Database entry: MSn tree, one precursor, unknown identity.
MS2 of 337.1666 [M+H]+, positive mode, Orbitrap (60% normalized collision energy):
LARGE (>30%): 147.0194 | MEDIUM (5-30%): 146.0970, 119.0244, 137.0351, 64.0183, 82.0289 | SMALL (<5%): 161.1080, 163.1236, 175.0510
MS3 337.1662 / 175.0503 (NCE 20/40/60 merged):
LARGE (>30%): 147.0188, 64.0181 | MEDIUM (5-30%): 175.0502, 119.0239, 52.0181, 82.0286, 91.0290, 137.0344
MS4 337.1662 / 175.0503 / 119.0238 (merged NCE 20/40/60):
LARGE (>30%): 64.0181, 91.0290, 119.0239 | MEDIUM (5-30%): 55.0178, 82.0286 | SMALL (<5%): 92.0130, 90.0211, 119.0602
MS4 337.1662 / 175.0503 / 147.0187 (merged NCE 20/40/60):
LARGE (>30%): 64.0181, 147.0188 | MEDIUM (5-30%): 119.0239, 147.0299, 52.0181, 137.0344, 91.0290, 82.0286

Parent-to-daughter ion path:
C19H21N4O2+, minus C10H14N2 gives C9H7N2O2+, minus C3H4O gives C6H3N2O+
C19H21N4O2+, minus C10H14N2 gives C9H7N2O2+, minus C2H4 gives C7H3N2O2+
Molecular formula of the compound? C19H20N4O2. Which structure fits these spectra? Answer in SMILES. c1cccc(C2CCN(C(=O)c3cnc4onc(CC)c4c3)CC2)n1.
